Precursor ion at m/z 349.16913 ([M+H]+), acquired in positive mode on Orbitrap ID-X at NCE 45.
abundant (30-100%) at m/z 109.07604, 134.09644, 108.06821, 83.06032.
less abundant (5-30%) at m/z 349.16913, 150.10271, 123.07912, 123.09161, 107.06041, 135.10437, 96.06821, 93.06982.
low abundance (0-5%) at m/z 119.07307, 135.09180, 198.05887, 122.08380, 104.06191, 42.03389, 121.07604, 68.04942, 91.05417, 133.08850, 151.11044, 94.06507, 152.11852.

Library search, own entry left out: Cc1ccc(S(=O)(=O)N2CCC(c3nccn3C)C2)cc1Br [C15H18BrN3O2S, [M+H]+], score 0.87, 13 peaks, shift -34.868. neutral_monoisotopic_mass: 348.1620. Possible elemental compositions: C17H24N4O2S (-0.4 ppm), C18H30Cl2O2 (-1.2 ppm), C14H28ClF3N2S (+1.4 ppm), C17H21F5N2 (-1.8 ppm), C10H24N10S2 (-2.4 ppm); 26 CHNOPSFCl formulas within 5 ppm. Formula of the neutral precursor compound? C17H24N4O2S. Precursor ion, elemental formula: C17H25N4O2S+. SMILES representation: Cc1ccc(S(=O)(=O)N2CCC(c3nccn3C)C2)cc1N(C)C.
